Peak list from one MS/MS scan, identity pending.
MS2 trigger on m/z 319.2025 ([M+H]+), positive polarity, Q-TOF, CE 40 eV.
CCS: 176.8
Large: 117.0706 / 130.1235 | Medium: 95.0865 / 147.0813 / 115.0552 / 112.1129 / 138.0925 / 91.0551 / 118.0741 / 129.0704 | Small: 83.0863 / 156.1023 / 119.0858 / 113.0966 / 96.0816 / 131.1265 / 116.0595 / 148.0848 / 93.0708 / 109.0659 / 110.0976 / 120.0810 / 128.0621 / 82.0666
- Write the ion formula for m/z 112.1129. C7H14N+
- Loss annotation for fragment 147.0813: C8H16N2O2
- Diagnostic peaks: 91.0551 = benzyl/tropylium
- Give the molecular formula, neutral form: C18H26N2O3
- Anyone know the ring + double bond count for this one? 7
- Groups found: alcohol; urea; benzene ring; pyrrolidine
- What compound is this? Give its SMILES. CCC1C(CO)CCN1C(=O)NCc1cccc2c1CCOC2
